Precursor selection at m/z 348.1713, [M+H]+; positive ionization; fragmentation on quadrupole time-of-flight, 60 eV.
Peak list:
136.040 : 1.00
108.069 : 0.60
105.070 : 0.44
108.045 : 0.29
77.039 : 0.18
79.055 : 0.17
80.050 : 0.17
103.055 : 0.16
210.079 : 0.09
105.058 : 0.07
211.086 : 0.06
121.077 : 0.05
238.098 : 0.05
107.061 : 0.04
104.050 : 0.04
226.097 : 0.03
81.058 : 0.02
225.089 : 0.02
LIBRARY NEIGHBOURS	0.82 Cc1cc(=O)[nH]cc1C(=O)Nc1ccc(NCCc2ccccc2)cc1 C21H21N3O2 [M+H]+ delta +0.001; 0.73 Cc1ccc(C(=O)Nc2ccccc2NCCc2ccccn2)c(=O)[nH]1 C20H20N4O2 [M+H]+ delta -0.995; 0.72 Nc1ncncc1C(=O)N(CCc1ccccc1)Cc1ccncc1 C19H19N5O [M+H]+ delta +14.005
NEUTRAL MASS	347.1634
FORMULA	C21H21N3O2
DIAGNOSTIC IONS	77.039 = phenyl
SMILES	Cc1ccc(C(=O)Nc2ccc(NCCc3ccccc3)cc2)c(=O)[nH]1
